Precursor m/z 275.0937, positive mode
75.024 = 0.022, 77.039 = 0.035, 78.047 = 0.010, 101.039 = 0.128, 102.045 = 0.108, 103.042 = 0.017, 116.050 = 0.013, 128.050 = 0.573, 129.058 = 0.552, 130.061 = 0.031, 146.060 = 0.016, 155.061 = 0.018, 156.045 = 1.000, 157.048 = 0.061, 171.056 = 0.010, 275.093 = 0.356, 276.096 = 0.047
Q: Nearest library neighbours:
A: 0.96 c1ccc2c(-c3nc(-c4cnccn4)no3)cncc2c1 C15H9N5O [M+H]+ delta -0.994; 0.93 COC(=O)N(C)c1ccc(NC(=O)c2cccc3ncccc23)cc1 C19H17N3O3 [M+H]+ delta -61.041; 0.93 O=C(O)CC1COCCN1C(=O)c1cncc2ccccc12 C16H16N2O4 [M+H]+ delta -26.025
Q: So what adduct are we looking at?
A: [M+H]+
Q: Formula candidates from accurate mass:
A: C16H10N4O (+3.5 ppm), C12H18O5S (-3.9 ppm), C10H12F2N4O3 (-4.8 ppm), C8H20ClN2O4P (+5.5 ppm), C9H7FN10 (+9.1 ppm); 34 CHNOPSFCl formulas within 10 ppm
Q: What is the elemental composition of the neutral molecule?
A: C16H10N4O
Q: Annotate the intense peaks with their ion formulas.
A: 129.058 C9H7N+; 128.050 C9H6N+; 77.039 C6H5+
Q: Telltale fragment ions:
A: 77.039 = phenyl
Q: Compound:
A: 5-[3-(pyridin-2-yl)-1,2,4-oxadiazol-5-yl]isoquinoline
Q: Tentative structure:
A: c1ccc(-c2noc(-c3cccc4cnccc34)n2)nc1
Q: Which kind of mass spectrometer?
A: Bruker timsTOF Pro 2
Q: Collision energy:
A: 20/40/60 eV combined
Q: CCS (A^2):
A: 166.8
